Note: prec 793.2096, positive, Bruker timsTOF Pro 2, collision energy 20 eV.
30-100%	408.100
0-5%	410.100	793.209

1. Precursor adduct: [2M+Na]+
2. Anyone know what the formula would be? C19H19N3O4S
